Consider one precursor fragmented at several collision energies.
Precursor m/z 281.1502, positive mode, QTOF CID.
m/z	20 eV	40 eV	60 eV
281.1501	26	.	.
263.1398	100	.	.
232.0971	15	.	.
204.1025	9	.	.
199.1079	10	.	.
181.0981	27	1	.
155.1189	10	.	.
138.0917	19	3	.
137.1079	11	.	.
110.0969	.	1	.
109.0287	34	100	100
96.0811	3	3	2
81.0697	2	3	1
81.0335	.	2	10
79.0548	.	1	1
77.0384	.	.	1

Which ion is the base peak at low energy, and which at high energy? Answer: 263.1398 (C14H19N2O3+) and 109.0287 (C6H5O2+), respectively.
ADDUCT: [M+H]+
FRAGMENTS: 263.1398 C14H19N2O3+, 232.0971 C13H14NO3+, 199.1079 C9H15N2O3+, 181.0981 C9H13N2O2+, 138.0917 C8H12NO+, 137.1079 C8H13N2+, 109.0287 C6H5O2+, 81.0335 C5H5O+
FORMULA: C14H20N2O4
SMILES: CNC(=O)CC1(O)CCCN(C(=O)c2occc2C)C1
